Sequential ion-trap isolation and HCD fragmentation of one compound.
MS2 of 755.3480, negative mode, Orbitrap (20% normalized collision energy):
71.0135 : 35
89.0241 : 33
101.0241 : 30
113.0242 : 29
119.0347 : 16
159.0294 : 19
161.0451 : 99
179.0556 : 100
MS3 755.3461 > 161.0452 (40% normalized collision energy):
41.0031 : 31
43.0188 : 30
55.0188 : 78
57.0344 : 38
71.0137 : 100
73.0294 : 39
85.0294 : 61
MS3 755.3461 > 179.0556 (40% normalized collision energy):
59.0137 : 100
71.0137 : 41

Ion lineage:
C37H55O16- -(C31H46O11)-> C6H9O5-
C37H55O16- -(C31H44O10)-> C6H11O6-
{"adduct": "[M+HCOO]-", "formula": "C36H54O14", "smiles": "COC1C(O)C(OC2CCC3(C=O)C(CCC4C3CCC3(C)C(C5=CC(=O)OC5)CCC43O)C2)OC(C)C1OC1OC(CO)C(O)C(O)C1O", "name": "Boivinide A", "main_family": "Apocynaceae"}
